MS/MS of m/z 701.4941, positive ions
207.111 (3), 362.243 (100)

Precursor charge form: [2M+Na]+
Neutral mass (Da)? 339.2522
What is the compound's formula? C18H33N3O3
Structure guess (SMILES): C(C)N(CC)C(=O)CCCNC(=O)N1CCCC2(CCCCO2)C1
Structure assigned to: N,N-diethyl-4-({1-oxa-8-azaspiro[5.5]undecane-8-carbonyl}amino)butanamide
Instrument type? Bruker timsTOF Pro 2
CE: 20/40/60 eV combined
Collision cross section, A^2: 268.3
